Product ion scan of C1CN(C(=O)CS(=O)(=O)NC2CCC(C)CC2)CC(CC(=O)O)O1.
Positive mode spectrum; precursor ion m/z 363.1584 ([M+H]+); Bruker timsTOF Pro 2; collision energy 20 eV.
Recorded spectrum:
ms2 = {
    250.039: (100, "C8H12NO6S+"),
    267.065: (62, "C8H15N2O6S+"),
    249.055: (56, "C8H13N2O5S+"),
    207.044: 43,
    128.071: (20, "C6H10NO2+"),
    363.158: (18, "C15H27N2O6S+"),
    97.101: (16, "C7H13+"),
    114.128: (15, "C7H16N+"),
    208.028: (14, "C6H10NO5S+"),
    303.137: (11, "C13H23N2O4S+"),
    252.036: 8,
    345.148: (7, "C15H25N2O5S+"),
    190.018: (5, "C6H8NO4S+"),
    269.061: (4, "C11H13N2O4S+"),
    209.039: 4,
    110.060: (4, "C6H8NO+")
}
